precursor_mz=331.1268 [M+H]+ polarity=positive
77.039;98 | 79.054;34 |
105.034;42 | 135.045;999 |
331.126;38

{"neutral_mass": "330.1191", "formula": "C15H17F3N2O3", "fragments": "135.045 C8H7O2+, 105.034 C7H5O+, 77.039 C6H5+", "diagnostic_ions": "135.045 = methylenedioxybenzyl or methoxybenzoyl; 77.039 = phenyl", "smiles": "CN(Cc1ccc2c(c1)OCO2)C(=O)C1CNCC1C(F)(F)F", "instrument": "Bruker timsTOF Pro 2", "collision_energy": "20/40/60 eV combined", "ccs": "170.9"}
